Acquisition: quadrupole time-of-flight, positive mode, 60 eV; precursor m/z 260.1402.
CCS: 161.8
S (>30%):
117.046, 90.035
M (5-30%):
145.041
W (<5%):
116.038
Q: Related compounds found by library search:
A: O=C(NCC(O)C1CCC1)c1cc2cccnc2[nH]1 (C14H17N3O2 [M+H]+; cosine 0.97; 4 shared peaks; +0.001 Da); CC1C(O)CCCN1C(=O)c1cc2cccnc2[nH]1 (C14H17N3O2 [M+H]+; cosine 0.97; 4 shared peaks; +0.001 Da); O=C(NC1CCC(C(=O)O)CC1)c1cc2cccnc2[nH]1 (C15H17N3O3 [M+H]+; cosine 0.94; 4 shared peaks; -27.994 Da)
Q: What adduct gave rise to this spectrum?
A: [M+H]+
Q: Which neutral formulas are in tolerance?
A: C12H22NO3P (-3.1 ppm), C14H17N3O2 (+3.3 ppm), C8H19F2N3O4 (-5.6 ppm), C11H21N3O2S (-9.7 ppm); 13 CHNOPSFCl formulas within 10 ppm
Q: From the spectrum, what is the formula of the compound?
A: C14H17N3O2
Q: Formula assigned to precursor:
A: C14H18N3O2+
Q: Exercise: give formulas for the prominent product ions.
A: 145.041 C8H5N2O+; 117.046 C7H5N2+; 90.035 C6H4N+
Q: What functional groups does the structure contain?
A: amide, alcohol, pyridine, pyrrolidine
Q: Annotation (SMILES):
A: CC1CCN(C(=O)c2cc3cccnc3[nH]2)C1CO
Q: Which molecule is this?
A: (3-methyl-1-{1H-pyrrolo[2,3-b]pyridine-2-carbonyl}pyrrolidin-2-yl)methanol
